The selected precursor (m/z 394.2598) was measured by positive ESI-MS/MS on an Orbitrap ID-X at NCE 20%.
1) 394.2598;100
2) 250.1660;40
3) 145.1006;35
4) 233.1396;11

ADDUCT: [M+H]+
FORMULA: C23H31N5O
SMILES: Cc1ccc2c(c1)C(NC(=O)NC1CCN(c3cc(C)nc(C)n3)CC1)CCC2
